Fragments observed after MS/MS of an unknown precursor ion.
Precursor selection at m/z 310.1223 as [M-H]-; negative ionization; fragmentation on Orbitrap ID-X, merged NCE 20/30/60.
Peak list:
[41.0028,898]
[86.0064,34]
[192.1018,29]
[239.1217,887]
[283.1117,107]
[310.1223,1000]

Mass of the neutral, [M-H]- basis: 310.1223 + 1.0073 = 311.1296 Da
Entry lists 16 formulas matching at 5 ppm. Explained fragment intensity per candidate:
C12H23FNO5P -0.7 ppm, 97%
C13H23ClFNO4 -1.2 ppm, 97%
C14H21N3O3S -2.5 ppm, 99%
C12H15F2N7O -3.3 ppm, 53%
Top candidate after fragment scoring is C14H21N3O3S at -2.5 ppm with RDBE 6.
Which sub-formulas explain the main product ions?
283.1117 C13H19N2O3S-, loss of hydrogen cyanide (CHN)
41.0028 C2HO-, loss of C12H19N3O2S
Record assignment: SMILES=O=C(NCC1(N2CCOCC2)CCSCC1)c1ccno1; formula=C14H21N3O3S
